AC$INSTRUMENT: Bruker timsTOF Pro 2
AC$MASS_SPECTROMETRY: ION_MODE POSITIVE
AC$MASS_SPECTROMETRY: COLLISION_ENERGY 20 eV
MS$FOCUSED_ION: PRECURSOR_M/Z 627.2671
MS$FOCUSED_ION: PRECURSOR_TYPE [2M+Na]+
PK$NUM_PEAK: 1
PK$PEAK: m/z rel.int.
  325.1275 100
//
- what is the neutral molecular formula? C15H18N4O3
- Assign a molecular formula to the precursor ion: C30H36N8NaO6+
- Main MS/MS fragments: 325.1275 C15H18N4NaO3+
